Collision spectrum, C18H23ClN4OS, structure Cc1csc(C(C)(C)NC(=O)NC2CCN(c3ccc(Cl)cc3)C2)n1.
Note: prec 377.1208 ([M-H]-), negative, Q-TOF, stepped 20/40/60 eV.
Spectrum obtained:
#mz	norm. int.	assignment
70.9989	6
98.0069	80	C4H4NS-
98.0113	29
193.0532	21	C10H10ClN2-
237.0803	51	C12H14ClN2O-
278.1056	66	C14H17ClN3O-
281.1058	18
377.1201	100	C18H22ClN4OS-
CCS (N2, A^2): 199.4
